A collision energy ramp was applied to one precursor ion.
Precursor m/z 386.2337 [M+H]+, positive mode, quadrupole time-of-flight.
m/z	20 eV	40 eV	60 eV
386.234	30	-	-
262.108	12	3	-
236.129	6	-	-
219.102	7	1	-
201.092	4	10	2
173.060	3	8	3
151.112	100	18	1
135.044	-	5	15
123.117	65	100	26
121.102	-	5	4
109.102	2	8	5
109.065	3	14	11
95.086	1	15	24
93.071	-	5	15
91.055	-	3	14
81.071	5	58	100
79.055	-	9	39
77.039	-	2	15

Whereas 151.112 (C10H15O+) is the most intense fragment under gentle conditions, 81.071 (C6H9+) prevails under harsh ones.
{"formula": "C23H31NO4", "smiles": "CC(C)=CC1C(C(=O)NCC2(c3ccc4c(c3)OCO4)CCOCC2)C1(C)C", "name": "N-{[4-(1,3-dioxaindan-5-yl)oxan-4-yl]methyl}-2,2-dimethyl-3-(2-methylprop-1-en-1-yl)cyclopropane-1-carboxamide"}
